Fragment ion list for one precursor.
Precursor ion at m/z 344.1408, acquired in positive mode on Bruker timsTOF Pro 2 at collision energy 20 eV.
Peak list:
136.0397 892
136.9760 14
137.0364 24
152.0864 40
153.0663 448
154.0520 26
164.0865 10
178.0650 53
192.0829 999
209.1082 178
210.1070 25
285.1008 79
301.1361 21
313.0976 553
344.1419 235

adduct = [M+H]+
formula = C18H18FN3O3
smiles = Cc1ccc(C(=O)NC2CC(=O)N(C)C2c2ccc(F)cc2)c(=O)[nH]1
